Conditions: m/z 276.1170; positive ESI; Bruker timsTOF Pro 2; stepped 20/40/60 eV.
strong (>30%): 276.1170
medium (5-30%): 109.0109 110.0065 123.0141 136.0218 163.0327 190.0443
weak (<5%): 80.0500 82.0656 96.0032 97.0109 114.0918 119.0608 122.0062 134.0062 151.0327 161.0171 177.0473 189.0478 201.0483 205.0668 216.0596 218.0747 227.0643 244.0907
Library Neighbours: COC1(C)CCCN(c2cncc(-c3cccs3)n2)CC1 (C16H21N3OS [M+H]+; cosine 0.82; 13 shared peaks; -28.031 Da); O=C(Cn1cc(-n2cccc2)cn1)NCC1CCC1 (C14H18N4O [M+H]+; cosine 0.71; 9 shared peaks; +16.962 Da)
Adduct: [M+H]+
Formula: C14H17N3OS
Groups: methoxy; piperidine; thiophene
Smiles: C1CN(c2cncc(-c3cccs3)n2)CCC1OC
Name: 2-(4-methoxypiperidin-1-yl)-6-(thiophen-2-yl)pyrazine
